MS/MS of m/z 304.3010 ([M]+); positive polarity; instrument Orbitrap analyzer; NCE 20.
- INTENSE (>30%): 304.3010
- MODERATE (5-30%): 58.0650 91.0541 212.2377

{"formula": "C21H38N+", "precursor_ion": "C21H38N+", "class": "Phenylmethylamines", "smiles": "CCCCCCCCCCCC[N+](C)(C)Cc1ccccc1", "name": "Benzododecinium"}
